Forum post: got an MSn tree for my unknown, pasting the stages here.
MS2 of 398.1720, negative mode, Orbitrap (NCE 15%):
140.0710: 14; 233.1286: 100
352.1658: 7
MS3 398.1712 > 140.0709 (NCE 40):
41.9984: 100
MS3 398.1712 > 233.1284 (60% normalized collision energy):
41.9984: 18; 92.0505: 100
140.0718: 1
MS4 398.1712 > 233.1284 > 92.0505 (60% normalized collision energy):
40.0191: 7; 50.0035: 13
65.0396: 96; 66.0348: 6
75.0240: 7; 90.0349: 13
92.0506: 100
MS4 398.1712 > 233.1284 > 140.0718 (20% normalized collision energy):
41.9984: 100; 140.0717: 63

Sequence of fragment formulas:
C21H24N3O5- -(C14H14N2O3)-> C7H10NO2-
C21H24N3O5- -(C8H7NO3)-> C13H17N2O2- -(C7H11NO2)-> C6H6N-
C21H24N3O5- -(C8H7NO3)-> C13H17N2O2- -(C6H7N)-> C7H10NO2-
What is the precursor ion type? [M+HCOO]-. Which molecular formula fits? C20H23N3O3. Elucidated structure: O=C(Nc1ccccc1)NC1CCCC(OC(=O)Nc2ccccc2)C1.
